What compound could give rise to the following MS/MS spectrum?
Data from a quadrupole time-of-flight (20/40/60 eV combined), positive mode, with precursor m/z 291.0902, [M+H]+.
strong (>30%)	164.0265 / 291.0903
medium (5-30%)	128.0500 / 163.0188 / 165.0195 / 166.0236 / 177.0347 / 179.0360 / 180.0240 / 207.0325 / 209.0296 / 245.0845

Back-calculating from [M+H]+, 291.0902 - 1.0073 yields a neutral mass of 290.0829 Da.
My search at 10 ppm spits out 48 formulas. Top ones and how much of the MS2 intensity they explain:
C6H17ClFN6O2P +2.1 ppm, 55%
C15H15ClN2O2 +2.5 ppm, 71%
C14H15N2O3P +3.1 ppm, 55%
C13H11FN4O3 +4.8 ppm, 55%
C8H12ClFN8O +7.8 ppm, 61%
For C15H15ClN2O2, m/z 245.0845 corresponds to C14H14ClN2+; C8H12ClFN8O offers no such fragment.
Top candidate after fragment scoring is C15H15ClN2O2 at +2.5 ppm with RDBE 9.
Sub-formulas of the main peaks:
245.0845 C14H14ClN2+, loss of CH2O2
207.0325 C10H8ClN2O+, loss of C5H8O
164.0265 C9H7ClN+, loss of C6H9NO2
128.0500 C9H6N+, loss of C6H10ClNO2
Q: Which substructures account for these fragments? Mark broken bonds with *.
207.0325 *NC(=O)c1ccnc2cc(Cl)ccc12
164.0265 *c1ccnc2cc(Cl)ccc12
128.0500 *c1ccc2c(*)ccnc2c1
Confirmed: O=C(NC1CCCC1O)c1ccnc2cc(Cl)ccc12 (C15H15ClN2O2).
